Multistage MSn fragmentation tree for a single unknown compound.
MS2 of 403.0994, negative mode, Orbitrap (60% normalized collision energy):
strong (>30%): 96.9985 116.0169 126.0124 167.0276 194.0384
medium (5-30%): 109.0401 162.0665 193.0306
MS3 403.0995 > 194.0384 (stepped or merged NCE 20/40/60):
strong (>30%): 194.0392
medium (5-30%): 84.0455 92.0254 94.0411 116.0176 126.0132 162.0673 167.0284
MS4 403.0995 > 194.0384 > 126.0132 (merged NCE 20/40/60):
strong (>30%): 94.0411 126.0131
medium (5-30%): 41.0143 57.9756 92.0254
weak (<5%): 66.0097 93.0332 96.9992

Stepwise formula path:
C19H20ClN4O2S- -(C9H11N3OS)-> C10H9ClNO-
Adduct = [M-H]-
Formula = C19H21ClN4O2S
Smiles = O=C(CCCSc1ccc(NC(=O)C2CC2)nn1)NCc1ccccc1Cl
